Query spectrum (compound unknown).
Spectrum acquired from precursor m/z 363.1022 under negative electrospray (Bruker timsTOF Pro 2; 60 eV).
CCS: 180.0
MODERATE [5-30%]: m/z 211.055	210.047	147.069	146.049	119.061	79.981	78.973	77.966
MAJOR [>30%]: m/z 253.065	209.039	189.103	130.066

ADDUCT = [M-H]-
FORMULA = C17H20N2O5S
SMILES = CC(=O)N1CCCc2cc(S(=O)(=O)NC3C=CC(C(=O)O)C3)ccc21
